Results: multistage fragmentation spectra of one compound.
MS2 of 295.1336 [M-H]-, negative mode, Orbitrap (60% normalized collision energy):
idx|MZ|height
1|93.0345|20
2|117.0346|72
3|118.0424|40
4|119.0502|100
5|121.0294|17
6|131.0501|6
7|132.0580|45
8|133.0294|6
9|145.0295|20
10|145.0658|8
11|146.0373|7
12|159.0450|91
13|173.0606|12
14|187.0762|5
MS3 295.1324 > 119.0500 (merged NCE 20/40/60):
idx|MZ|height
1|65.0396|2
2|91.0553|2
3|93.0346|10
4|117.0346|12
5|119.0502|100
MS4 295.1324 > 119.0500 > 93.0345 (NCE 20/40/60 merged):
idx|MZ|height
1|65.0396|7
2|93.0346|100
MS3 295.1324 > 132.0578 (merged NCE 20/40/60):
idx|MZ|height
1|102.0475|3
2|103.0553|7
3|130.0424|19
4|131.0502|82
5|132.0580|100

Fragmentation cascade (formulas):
C19H19O3- -(C11H12O2)-> C8H7O- -(C2H2)-> C6H5O-
C19H19O3- -(C10H11O2)-> C9H8O-
1. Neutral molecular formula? C19H20O3
2. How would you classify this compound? Diarylheptanoids / Linear diarylheptanoids
3. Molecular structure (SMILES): O=C(C=Cc1ccc(O)cc1)CCCCc1ccc(O)cc1
